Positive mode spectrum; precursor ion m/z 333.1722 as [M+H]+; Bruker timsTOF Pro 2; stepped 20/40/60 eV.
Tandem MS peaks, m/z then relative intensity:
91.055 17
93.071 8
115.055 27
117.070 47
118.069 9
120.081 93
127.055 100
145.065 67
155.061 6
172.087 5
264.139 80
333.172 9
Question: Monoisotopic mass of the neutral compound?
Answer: 332.1637
Question: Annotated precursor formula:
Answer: C20H21N4O+
Question: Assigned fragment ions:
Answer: 264.139 C18H18NO+; 145.065 C10H9O+; 127.055 C10H7+; 120.081 C8H10N+; 117.070 C9H9+
Question: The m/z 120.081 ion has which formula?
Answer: C8H10N+
Question: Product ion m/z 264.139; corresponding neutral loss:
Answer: C2H3N3
Question: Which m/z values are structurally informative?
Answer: 91.055 = benzyl/tropylium
Question: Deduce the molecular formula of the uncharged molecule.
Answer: C20H20N4O
Question: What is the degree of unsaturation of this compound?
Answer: 13
Question: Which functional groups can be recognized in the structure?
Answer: amide; benzene ring
Question: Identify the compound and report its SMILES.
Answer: O=C(NCc1ccccc1Cn1cncn1)C1CC1c1ccccc1
